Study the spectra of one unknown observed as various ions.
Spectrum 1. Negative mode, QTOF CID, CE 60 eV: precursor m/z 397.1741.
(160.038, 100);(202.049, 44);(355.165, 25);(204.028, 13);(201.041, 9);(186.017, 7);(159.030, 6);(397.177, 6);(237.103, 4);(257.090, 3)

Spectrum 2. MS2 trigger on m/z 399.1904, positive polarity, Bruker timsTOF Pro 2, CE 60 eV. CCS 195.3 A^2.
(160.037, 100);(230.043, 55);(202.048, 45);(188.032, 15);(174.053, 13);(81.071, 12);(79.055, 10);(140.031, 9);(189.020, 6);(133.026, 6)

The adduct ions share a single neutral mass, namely 398.1814 from 397.1741 as [M-H]-, 398.1831 from 399.1904 as [M+H]+.
FORMULA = C20H25F3N2O3
FRAGMENTS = from the [M-H]- precursor, 355.165 C18H22F3N2O2-, 202.049 C9H7F3NO-, 201.041 C9H6F3NO-, 186.017 C8H3F3NO-, 160.038 C7H5F3N-
NAME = N-(3-{7,7-dimethyl-6-oxa-9-azaspiro[4.5]decane-9-carbonyl}-5-(trifluoromethyl)phenyl)acetamide
SMILES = CC(=O)Nc1cc(C(=O)N2CC(C)(C)OC3(CCCC3)C2)cc(C(F)(F)F)c1
